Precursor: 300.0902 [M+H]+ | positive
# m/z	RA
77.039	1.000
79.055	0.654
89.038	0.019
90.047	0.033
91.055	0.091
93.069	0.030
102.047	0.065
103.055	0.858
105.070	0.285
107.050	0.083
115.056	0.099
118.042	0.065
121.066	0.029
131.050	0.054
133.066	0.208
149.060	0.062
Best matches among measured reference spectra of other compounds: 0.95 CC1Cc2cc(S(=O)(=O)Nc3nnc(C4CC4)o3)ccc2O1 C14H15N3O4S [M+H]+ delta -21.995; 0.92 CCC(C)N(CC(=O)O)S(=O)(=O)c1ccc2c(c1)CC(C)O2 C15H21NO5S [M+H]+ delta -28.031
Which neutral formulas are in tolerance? C13H17NO5S (+0.6 ppm), C11H16F3NO3S (+8.8 ppm), C19H10FN3 (-9.9 ppm); 40 CHNOPSFCl formulas within 10 ppm
MolecularFormula: C13H17NO5S
Determine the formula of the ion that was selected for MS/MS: C13H18NO5S+
Mass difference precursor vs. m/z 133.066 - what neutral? C4H9NO4S
Substructure-indicative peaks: 91.055 = benzyl/tropylium; 77.039 = phenyl
Enter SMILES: CC1Cc2cc(S(=O)(=O)N(C)C(C)C(=O)O)ccc2O1
MS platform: Bruker timsTOF Pro 2
Collision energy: 60 eV
Collision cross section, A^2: 163.7
